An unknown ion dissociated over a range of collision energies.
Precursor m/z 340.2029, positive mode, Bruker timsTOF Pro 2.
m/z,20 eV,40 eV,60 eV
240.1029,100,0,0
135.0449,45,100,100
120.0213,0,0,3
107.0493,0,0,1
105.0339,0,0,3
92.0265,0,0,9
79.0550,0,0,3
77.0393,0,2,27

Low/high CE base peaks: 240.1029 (C15H14NO2+) / 135.0449 (C8H7O2+).
Give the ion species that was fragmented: [M+H]+. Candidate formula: C20H25N3O2. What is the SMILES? COc1ccccc1C(=O)Nc1ccc(CN2CCN(C)CC2)cc1.
